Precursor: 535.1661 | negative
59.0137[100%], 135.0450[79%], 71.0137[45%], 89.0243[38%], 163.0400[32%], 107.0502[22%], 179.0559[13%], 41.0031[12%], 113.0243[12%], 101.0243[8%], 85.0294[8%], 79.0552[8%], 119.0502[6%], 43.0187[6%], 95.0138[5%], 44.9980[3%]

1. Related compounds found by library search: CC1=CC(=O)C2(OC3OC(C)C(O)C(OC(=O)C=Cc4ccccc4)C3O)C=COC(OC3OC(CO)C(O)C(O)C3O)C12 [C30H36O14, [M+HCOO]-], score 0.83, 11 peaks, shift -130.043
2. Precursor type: [M+HCOO]-
3. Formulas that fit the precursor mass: C21H30O13 (-1.5 ppm), C16H24F2N10O4S (+1.7 ppm), C27H22N8S (-1.9 ppm), C29H25F3N2S (-2.4 ppm), C17H25F3N10S2 (+4.4 ppm); 186 CHNOPSFCl formulas within 5 ppm
4. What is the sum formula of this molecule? C21H30O13
5. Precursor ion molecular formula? C22H31O15-
6. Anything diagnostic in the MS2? 113.0243 = hexuronic-acid or hexose ring fragment; 59.0137 = acetate or sugar cross-ring ion
7. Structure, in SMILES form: CC1=CC(=O)C2(OC3OC(C)C(O)C(O)C3O)C=COC(OC3OC(CO)C(O)C(O)C3O)C12
8. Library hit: Teucardoside
9. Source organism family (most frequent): Lamiaceae
10. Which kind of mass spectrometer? Orbitrap ID-X, MSn scans merged into one pseudo-MS2
11. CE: stepped or merged NCE 15/20/40/60
